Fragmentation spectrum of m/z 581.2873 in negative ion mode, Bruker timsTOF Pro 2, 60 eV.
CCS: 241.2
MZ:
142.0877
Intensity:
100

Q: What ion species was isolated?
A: [2M-H]-
Q: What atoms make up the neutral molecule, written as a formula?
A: C16H21NO4
Q: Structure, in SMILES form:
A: CC1(C(=O)NCc2ccc(CC(=O)O)cc2)CCOCC1
